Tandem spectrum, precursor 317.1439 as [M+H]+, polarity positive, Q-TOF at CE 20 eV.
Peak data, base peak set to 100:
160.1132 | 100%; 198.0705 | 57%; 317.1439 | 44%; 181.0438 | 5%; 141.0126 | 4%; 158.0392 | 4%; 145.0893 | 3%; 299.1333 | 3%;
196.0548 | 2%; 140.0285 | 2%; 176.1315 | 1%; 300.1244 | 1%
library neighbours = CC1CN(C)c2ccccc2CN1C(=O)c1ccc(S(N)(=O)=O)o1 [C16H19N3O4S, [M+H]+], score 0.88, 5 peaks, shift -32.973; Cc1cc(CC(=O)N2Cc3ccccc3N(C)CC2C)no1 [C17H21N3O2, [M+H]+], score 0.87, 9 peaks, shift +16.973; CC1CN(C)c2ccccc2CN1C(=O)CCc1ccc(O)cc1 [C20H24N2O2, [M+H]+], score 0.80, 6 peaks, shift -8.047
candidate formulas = C12H23ClF2N2O3 (+0.3 ppm), C16H20N4OS (+2.7 ppm), C10H20ClF3N6 (-7.5 ppm), C13H24N4OS2 (-8.0 ppm), C17H21N2O2P (+8.1 ppm); 42 CHNOPSFCl formulas within 10 ppm
formula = C16H20N4OS
fragments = 198.0705 C8H12N3OS+, 181.0438 C8H9N2OS+, 160.1132 C11H14N+, 158.0392 C5H8N3OS+, 141.0126 C5H5N2OS+
rdbe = 9
smiles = CC1CN(C)c2ccccc2CN1C(=O)c1csc(CN)n1
name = 1-[4-(1,3-dimethyl-2,3,4,5-tetrahydro-1H-1,4-benzodiazepine-4-carbonyl)-1,3-thiazol-2-yl]methanamine
